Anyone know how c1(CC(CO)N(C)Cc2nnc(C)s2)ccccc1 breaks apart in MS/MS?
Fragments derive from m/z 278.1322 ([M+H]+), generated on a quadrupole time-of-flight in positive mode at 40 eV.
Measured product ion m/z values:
strong (>30%): 91.0544 [C7H7+]
medium (5-30%): 117.0702 [C9H9+] 178.1231 [C11H16NO+] 105.0700 [C8H9+]
weak (<5%): 74.0599 [C3H8NO+]
